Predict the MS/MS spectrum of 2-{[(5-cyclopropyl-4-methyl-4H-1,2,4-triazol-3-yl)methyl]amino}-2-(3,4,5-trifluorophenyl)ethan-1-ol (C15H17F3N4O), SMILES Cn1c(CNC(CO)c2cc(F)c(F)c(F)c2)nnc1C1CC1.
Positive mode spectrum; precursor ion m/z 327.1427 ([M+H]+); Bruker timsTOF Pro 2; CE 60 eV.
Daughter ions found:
strong (>30%): 124.0874 [C6H10N3+]
medium (5-30%): 83.0601 127.0349 [C7H5F2+] 157.0258 [C8H4F3+] 137.0194 [C8H3F2+] 82.0646
weak (<5%): 98.0712 [C4H8N3+]
Collision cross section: 165.4
